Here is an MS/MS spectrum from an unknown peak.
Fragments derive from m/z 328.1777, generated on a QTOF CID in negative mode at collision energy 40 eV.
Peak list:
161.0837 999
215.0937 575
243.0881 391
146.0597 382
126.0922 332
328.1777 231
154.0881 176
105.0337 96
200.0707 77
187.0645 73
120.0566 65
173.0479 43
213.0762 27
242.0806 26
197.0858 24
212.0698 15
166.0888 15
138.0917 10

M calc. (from [M-H]-): 328.1777 + 1.0073 = 329.1850 Da
Formula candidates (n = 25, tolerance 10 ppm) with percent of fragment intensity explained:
C17H23N5O2 -0.6 ppm, 100%
C12H24ClN9 +2.0 ppm, 98%
C15H28N3O3P -5.6 ppm, 96%
C15H22F3N5 +6.8 ppm, 89%
C17H28FNO2S +7.6 ppm, 94%
Peak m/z 166.0888 is consistent with C9H12NO2-, a subformula of C17H23N5O2 but not of C12H24ClN9.
Top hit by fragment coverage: C17H23N5O2 [-0.6 ppm, RDBE 9]
Diagnostic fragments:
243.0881 C12H11N4O2-, loss of C5H11N
215.0937 C11H11N4O-, loss of C6H11NO
161.0837 C8H9N4-, loss of C9H13NO2
154.0881 C8H12NO2-, loss of C9H10N4
126.0922 C7H12NO-, loss of C10H10N4O
Substructures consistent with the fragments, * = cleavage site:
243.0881 *C(=O)CC(*)C(=O)Nc1cnc2c(c1)c(C)nn2C
161.0837 *Nc1cnc2c(c1)c(C)nn2C
Compound: N-{1,3-dimethyl-1H-pyrazolo[3,4-b]pyridin-5-yl}-1-(2-methylpropyl)-5-oxopyrrolidine-3-carboxamide. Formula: C17H23N5O2. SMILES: Cc1nn(C)c2ncc(NC(=O)C3CC(=O)N(CC(C)C)C3)cc12.
Stereo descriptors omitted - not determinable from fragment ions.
